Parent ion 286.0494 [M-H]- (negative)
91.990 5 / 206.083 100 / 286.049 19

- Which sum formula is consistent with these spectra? C12H14ClNO5
- Assign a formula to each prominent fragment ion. 206.083 C11H12NO3-
- What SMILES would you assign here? O=C(O)CN(C(=O)c1ccc(Cl)o1)C1CCOCC1
- What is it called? 2-[1-(5-chlorofuran-2-yl)-N-(oxan-4-yl)formamido]acetic acid
- Instrument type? Bruker timsTOF Pro 2
- CE: 20/40/60 eV combined
- CCS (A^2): 166.1
